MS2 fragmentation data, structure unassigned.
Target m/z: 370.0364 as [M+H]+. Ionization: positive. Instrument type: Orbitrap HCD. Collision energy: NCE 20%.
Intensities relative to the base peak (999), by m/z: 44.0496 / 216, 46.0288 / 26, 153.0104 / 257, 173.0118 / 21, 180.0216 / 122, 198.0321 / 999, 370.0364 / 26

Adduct [M+H]+ -> M = 370.0364 - 1.0073 = 369.0291 Da
76 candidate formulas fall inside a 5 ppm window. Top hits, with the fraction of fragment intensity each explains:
C11H8FN7O5S -0.1 ppm, 100%
C9H10F3N7O2S2 +0.5 ppm, 100%
C12H14Cl2FN3O5 -0.9 ppm, 100%
C10H10ClF2N5O6 +1.0 ppm, 100%
C15H13Cl2N3O4 +2.2 ppm, 100%
Result: C15H13Cl2N3O4 (+2.2 ppm, RDBE 10). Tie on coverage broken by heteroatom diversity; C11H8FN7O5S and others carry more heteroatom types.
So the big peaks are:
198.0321 C9H9ClNO2+, loss of C6H5ClN2O2
180.0216 C9H7ClNO+, loss of C6H7ClN2O3
153.0104 C8H6ClO+, loss of C7H8ClN3O3
44.0496 C2H6N+, loss of C13H8Cl2N2O4
Answer: C15H13Cl2N3O4, NCCOc1ccc(Cl)cc1C(=O)Nc1ccc([N+](=O)[O-])cc1Cl
